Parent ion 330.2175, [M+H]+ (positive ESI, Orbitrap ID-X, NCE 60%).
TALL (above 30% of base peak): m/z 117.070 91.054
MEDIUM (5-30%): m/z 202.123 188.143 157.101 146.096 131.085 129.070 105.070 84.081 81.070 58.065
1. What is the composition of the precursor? C19H28N3O2+
2. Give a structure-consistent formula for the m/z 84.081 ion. C5H10N+
3. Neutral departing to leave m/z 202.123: C6H12N2O
4. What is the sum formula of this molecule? C19H27N3O2
5. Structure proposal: NC(=O)N1CCCC(C(=O)N2CCCC(c3ccccc3)CC2)C1
